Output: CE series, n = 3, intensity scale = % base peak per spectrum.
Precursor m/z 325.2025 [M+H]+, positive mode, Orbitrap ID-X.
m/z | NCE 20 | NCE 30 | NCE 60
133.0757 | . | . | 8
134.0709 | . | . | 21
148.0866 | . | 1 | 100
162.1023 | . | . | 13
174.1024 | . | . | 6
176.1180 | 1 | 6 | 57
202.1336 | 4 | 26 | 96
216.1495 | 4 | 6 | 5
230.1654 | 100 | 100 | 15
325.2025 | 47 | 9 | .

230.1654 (C14H20N3+) dominates at low energy and 148.0866 (C8H10N3+) at high energy.
Fragments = 230.1654 C14H20N3+, 202.1336 C12H16N3+, 176.1180 C10H14N3+, 162.1023 C9H12N3+, 148.0866 C8H10N3+, 134.0709 C7H8N3+
Formula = C19H24N4O
Smiles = c1cc(OCC2CCCN(c3cc(C4CCC4)ncn3)C2)ccn1
